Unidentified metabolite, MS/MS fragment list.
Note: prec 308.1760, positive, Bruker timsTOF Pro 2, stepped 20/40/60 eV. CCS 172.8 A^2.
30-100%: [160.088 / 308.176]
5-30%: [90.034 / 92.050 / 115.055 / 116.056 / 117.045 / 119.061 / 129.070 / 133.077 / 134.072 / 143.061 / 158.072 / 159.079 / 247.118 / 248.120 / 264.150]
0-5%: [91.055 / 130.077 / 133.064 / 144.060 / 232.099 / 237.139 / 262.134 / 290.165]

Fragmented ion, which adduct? [M+H]+
Composition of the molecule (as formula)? C19H21N3O
Suggested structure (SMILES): Cc1ccc(C2CN(c3nc(C)ccc3C#N)CCO2)c(C)c1
Identified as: 2-[2-(2,4-dimethylphenyl)morpholin-4-yl]-6-methylpyridine-3-carbonitrile
